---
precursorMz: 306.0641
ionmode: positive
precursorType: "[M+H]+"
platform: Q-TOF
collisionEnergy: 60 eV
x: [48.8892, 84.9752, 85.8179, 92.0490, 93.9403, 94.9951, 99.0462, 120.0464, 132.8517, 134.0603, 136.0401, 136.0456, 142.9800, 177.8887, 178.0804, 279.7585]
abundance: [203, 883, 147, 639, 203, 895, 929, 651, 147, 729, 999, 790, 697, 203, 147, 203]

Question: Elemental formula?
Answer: C11H15NO7S
Question: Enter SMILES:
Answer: COC(=O)c1c(C)oc(C)c1S(=O)(=O)NC(C)C(=O)O
